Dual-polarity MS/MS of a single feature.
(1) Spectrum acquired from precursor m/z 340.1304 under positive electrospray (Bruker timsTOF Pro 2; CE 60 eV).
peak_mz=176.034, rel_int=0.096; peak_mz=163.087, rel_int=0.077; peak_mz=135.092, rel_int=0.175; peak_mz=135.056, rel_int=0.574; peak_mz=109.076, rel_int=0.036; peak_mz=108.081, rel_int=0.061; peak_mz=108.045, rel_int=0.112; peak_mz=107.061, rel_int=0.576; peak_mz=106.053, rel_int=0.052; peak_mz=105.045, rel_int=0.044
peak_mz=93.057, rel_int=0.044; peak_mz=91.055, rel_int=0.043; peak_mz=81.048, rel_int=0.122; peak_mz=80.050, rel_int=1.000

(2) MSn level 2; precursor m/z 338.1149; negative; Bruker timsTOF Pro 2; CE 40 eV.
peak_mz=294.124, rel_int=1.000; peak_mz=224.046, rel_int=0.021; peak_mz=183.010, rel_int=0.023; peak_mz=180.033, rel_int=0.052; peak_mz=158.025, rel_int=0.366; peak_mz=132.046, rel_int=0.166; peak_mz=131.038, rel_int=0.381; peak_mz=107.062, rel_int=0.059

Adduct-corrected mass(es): 339.1231 from 340.1304 as [M+H]+; 339.1222 from 338.1149 as [M-H]-.
Formula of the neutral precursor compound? C18H17N3O4
Assign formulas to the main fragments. from the [M-H]- precursor, 294.124 C17H16N3O2-, 158.025 C9H4NO2-, 132.046 C8H6NO-, 131.038 C8H5NO-, 107.062 C6H7N2-
Structure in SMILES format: CCn1cc(C(=O)Nc2ccc3oc(C(=O)O)cc3c2)c(C2CC2)n1
